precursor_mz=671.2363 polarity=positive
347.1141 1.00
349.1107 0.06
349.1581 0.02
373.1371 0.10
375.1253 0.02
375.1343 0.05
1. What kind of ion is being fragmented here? [2M+Na]+
2. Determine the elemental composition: C16H21ClN2O3
3. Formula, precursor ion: C32H42Cl2N4NaO6+
4. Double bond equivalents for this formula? 7
5. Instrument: Bruker timsTOF Pro 2
6. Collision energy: 40 eV
7. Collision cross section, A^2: 257.2
